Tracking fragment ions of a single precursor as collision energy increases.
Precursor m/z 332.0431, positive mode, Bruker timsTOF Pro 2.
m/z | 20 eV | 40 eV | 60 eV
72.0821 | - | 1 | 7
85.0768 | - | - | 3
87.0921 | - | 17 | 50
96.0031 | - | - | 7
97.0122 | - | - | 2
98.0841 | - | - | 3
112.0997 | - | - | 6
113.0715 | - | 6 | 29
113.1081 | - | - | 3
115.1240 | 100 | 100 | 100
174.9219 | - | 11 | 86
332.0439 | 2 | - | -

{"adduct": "[M+H]+", "fragments": "174.9219 C5H4BrS+; 115.1240 C6H15N2+; 113.0715 C5H9N2O+; 87.0921 C4H11N2+", "formula": "C12H18BrN3OS", "smiles": "CN1CCCN(C(=O)NCc2cc(Br)cs2)CC1"}
